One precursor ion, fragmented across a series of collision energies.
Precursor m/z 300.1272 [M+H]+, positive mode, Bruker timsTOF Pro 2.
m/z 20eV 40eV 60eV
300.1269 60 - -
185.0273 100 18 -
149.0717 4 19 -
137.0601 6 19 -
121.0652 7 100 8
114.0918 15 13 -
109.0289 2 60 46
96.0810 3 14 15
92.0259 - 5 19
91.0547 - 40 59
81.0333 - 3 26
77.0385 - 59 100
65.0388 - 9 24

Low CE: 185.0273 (C8H9O3S+) most intense. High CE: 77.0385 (C6H5+) most intense.
Question: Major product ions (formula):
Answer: 185.0273 C8H9O3S+, 121.0652 C8H9O+, 114.0918 C6H12NO+, 96.0810 C6H10N+, 92.0259 C6H4O+, 91.0547 C7H7+, 81.0333 C5H5O+, 77.0385 C6H5+
Question: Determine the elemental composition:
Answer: C14H21NO4S
Question: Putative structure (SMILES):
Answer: CCOc1ccc(S(=O)(=O)N2CC(C)C(CO)C2)cc1
Question: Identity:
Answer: [(3S,4S)-1-(4-ethoxybenzenesulfonyl)-4-methylpyrrolidin-3-yl]methanol
